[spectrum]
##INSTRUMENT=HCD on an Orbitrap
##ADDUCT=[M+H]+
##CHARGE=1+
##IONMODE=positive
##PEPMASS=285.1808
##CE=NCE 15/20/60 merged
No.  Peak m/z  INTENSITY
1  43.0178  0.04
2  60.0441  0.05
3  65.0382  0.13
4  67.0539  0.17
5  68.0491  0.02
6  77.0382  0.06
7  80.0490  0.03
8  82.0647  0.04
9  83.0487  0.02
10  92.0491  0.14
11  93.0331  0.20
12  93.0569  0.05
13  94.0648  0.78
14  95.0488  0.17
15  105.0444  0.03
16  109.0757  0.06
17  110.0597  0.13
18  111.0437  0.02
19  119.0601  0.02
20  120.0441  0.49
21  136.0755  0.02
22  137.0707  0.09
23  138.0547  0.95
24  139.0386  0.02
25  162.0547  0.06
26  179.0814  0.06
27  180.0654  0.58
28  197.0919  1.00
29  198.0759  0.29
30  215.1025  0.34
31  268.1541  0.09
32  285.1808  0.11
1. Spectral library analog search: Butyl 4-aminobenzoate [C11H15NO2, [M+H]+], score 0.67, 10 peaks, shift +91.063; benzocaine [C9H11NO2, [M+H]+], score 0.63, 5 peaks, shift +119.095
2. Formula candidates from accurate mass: C14H24N2O4 (-0.3 ppm), C9H25ClN6O2 (+2.7 ppm), C8H25N6O3P (+3.3 ppm), C11H25FN2O5 (-4.3 ppm); 6 CHNOPSFCl formulas within 5 ppm
3. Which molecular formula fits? C14H24N2O4
4. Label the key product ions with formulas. 215.1025 C9H15N2O4+, 198.0759 C9H12NO4+, 197.0919 C9H13N2O3+, 180.0654 C9H10NO3+, 138.0547 C7H8NO2+, 120.0441 C7H6NO+, 94.0648 C6H8N+, 93.0331 C6H5O+
5. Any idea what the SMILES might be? CCC(CC)OC1C=C(C(=O)O)CC(N)C1NC(C)=O
6. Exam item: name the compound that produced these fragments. Oseltamivir acid
